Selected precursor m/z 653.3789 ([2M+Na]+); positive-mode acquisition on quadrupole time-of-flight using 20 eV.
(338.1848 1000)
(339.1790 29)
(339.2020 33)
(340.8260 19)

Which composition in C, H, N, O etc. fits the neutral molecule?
C18H25N3O2
Interpreted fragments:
338.1848 C18H25N3NaO2+
